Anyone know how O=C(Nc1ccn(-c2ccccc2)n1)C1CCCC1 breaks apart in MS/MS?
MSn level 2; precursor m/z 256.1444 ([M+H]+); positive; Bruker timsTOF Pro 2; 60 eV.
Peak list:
| m/z | rel. int. | ion |
|---|---|---|
| 116.050 | 100 |  |
| 77.039 | 79 | C6H5+ |
| 91.055 | 52 |  |
| 142.053 | 48 | C9H6N2+ |
| 89.039 | 44 |  |
| 106.066 | 40 |  |
| 143.061 | 35 | C9H7N2+ |
| 118.065 | 23 |  |
| 132.069 | 23 |  |
| 104.050 | 22 |  |
| 119.062 | 22 |  |
Collision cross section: 163.5
